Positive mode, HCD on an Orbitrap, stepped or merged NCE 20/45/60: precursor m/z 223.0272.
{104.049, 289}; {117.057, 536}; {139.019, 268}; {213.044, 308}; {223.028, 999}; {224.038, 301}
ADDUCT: [M+H-H2O]+
FORMULA: C10H9ClN2O3
FRAGMENTS: 117.057 C8H7N+, 104.049 C7H6N+
SMILES: N1CCN(c2ccc(Cl)c(C(=O)O)c2)C1=O
